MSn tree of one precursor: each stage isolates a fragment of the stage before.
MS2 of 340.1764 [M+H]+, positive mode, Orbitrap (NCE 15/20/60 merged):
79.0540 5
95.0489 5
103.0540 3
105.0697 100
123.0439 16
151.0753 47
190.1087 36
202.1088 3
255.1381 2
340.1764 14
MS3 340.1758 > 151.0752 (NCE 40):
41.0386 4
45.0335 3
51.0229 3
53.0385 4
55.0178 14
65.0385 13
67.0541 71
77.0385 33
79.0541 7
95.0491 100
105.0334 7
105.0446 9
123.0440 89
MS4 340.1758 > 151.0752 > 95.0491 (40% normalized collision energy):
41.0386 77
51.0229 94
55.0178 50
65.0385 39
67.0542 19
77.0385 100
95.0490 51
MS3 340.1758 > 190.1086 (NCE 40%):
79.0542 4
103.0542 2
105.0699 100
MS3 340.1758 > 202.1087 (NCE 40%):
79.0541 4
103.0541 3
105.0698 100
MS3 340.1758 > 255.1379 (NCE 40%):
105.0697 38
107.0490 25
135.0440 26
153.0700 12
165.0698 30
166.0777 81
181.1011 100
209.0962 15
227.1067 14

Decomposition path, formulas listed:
C18H22N5O2+ -(C9H11N5)-> C9H11O2+ -(C3H4O)-> C6H7O+
C18H22N5O2+ -(C9H10O2)-> C9H12N5+
C18H22N5O2+ -(C8H10O2)-> C10H12N5+
C18H22N5O2+ -(CH3N5)-> C17H19O2+
Q: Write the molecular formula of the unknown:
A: C18H21N5O2
Q: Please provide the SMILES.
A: c1cc(COc2c(CNc3nn[nH]n3)cccc2OCC)ccc1C
